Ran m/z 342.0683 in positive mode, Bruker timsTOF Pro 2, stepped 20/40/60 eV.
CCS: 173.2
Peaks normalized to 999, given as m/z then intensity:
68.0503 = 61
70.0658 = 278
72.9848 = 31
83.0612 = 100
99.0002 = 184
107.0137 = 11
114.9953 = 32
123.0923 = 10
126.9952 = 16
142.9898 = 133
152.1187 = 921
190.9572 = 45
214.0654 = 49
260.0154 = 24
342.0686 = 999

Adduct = [M+H]+
Formula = C14H16ClN3O3S
Smiles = Cc1cnn(C2CCN(S(=O)(=O)c3cccc(Cl)c3O)C2)c1
